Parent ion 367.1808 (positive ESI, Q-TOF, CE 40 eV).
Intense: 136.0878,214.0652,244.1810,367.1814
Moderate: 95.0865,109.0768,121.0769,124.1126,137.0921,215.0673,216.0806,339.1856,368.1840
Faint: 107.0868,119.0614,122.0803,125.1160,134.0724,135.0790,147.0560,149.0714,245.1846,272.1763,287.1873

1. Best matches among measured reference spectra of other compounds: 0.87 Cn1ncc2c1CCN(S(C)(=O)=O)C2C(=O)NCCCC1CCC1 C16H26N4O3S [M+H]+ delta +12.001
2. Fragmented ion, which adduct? [M+H]+
3. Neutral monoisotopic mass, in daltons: 366.1726
4. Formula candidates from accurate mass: C17H26N4O3S (+2.6 ppm), C15H23FN8S (-4.1 ppm), C17H26F4N2S (-4.8 ppm); 62 CHNOPSFCl formulas within 10 ppm
5. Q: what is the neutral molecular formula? C17H26N4O3S
6. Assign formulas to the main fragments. 339.1856 C16H27N4O2S+, 244.1810 C15H22N3+, 136.0878 C7H10N3+, 134.0724 C7H8N3+, 124.1126 C8H14N+, 121.0769 C7H9N2+, 109.0768 C6H9N2+, 95.0865 C7H11+
7. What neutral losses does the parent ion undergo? CO (carbon monoxide) to 339.1856
8. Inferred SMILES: Cn1ncc2c1CCN(S(C)(=O)=O)C2C(=O)N1CCCC2(CC1)CC2
